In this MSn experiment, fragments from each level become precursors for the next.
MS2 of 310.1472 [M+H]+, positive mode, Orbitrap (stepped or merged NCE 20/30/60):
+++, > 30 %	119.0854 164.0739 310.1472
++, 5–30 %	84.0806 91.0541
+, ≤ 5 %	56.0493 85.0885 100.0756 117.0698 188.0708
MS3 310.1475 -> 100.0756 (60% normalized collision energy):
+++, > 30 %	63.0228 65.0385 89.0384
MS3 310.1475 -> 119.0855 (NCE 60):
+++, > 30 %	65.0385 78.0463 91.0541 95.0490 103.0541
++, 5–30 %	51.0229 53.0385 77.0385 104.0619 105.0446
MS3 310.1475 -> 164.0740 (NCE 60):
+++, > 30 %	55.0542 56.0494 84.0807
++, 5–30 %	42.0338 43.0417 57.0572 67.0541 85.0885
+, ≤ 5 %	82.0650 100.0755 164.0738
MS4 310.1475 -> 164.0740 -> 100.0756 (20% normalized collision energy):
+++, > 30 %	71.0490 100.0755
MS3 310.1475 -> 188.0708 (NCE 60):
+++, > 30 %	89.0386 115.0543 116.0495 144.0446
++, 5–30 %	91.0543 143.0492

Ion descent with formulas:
C16H24NO3S+ -(C11H14O2S)-> C5H10NO+
C16H24NO3S+ -(C7H13NO3S)-> C9H11+
C16H24NO3S+ -(C10H10O)-> C6H14NO2S+ -(CH4OS)-> C5H10NO+
Chemical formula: C16H23NO3S
Write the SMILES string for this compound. CCc1cccc(CC(=O)N2CCC(CS(C)(=O)=O)C2)c1
Name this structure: 2-(3-ethylphenyl)-1-[3-(methanesulfonylmethyl)pyrrolidin-1-yl]ethan-1-one
